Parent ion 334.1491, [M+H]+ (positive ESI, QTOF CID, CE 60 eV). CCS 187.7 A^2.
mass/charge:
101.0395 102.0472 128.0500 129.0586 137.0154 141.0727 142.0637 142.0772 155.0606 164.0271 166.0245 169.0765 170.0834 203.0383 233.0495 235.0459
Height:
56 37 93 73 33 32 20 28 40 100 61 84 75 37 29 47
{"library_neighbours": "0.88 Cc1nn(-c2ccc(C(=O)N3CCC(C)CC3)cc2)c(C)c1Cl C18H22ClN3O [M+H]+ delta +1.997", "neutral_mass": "333.1413", "formula": "C13H18F3N5O2", "groups": "amide; tertiary amine; pyrazole; trifluoromethyl", "smiles": "Cn1cc(C(=O)N2CCCN(CC(N)=O)CC2)c(C(F)(F)F)n1"}
